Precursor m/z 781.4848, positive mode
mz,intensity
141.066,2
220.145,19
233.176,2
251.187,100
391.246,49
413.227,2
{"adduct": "[2M+H]+", "formula": "C19H30N6O3", "precursor_ion": "C38H61N12O6+", "fragments": "391.246 C19H31N6O3+; 251.187 C13H23N4O+; 220.145 C12H18N3O+", "rdbe": "8", "smiles": "N(C)(CC1CCCN1C(=O)CN1CCCNC1=O)C(=O)c1ccn(C(C)C)n1", "instrument": "Bruker timsTOF Pro 2", "collision_energy": "stepped 20/40/60 eV", "ccs": "264.0"}
